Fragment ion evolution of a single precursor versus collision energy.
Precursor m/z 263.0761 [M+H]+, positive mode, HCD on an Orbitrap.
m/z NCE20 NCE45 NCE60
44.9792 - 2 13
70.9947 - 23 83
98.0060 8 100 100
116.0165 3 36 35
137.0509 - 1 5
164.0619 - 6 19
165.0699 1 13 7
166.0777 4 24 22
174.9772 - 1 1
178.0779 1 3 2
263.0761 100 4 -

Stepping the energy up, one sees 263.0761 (C12H12FN4S+) lose its lead to 98.0060 (C4H4NS+).
Fragments	166.0777 C8H9FN3+, 165.0699 C8H8FN3+, 164.0619 C8H7FN3+, 98.0060 C4H4NS+
Formula	C12H11FN4S
Smiles	Cn1c(NCc2cscn2)nc2c(F)cccc21
